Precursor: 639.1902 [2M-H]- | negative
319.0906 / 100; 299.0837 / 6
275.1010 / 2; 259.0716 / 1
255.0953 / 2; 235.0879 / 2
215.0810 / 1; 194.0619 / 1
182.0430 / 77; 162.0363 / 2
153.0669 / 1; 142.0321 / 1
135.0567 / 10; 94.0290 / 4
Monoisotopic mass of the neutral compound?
320.0984
So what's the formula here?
C13H15F3N2O4
Total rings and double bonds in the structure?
6
Can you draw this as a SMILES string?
Cc1noc(C)c1CC(=O)N1CC(C(=O)O)C(C(F)(F)F)C1
Instrument:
Bruker timsTOF Pro 2
Energy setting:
40 eV
CCS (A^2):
231.8
